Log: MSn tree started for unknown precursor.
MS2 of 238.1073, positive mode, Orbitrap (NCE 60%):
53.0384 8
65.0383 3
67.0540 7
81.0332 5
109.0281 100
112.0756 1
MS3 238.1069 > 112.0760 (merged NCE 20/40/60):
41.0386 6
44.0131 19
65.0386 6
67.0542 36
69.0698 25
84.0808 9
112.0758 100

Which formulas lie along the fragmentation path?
C12H16NO4+ -(C6H6O3)-> C6H10NO+
How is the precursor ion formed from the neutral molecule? [M+H]+
From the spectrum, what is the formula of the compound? C12H15NO4
Elucidated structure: C1CC(NC(=O)c2occc2C)CC1C(=O)O
